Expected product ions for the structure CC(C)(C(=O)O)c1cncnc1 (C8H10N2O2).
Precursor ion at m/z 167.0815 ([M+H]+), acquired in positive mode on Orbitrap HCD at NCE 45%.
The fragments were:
big peaks | 107.060 / 121.076
mid-size peaks | 67.054 / 94.065 / 112.076 / 122.060 / 122.084 / 167.082
small peaks | 68.049 / 81.045 / 83.049 / 84.081 / 94.052 / 139.087 / 151.050 / 152.058
